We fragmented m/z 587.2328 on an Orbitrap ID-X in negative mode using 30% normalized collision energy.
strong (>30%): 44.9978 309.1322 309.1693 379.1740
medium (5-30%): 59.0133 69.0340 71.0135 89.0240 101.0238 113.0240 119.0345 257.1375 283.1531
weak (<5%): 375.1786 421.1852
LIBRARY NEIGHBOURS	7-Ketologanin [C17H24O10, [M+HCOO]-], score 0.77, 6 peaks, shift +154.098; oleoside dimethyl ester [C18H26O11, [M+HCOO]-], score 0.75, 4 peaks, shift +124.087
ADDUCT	[M+HCOO]-
CANDIDATE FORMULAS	C21H38F4O11 (-0.8 ppm), C20H36F2N6O7S (+2.2 ppm), C26H38O12 (-3.2 ppm); 201 CHNOPSFCl formulas within 5 ppm
FORMULA	C26H38O12
DIAGNOSTIC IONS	113.0240 = hexuronic-acid or hexose ring fragment; 59.0133 = acetate or sugar cross-ring ion
CLASS	Organooxygen compounds / Carbohydrates and carbohydrate conjugates
NAME	Jasminin
SMILES	CC=C1C(OC2OC(CO)C(O)C(O)C2O)OC=C2C(=O)OC3CC(C(C)CO)C(COC(=O)CC21)C3C
REPORTED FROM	Jasminum mesnyi, Jasminum sambac, Jasminum fluminense, Jasminum azoricum
